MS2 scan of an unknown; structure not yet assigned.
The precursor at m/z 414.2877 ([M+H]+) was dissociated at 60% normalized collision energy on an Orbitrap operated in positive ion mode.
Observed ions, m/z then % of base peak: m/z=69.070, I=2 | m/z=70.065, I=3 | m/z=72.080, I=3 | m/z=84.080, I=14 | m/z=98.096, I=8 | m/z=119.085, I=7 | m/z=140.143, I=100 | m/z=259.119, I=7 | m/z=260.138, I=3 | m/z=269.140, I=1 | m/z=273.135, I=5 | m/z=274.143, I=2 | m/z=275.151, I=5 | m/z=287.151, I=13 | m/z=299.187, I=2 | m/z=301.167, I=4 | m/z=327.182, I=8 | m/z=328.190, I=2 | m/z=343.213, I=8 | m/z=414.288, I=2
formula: C23H35N5O2
smiles: C(CCCCN1CCCC1)Nc1nc(N2CCCC2)nc2cc(OC)c(OC)cc12
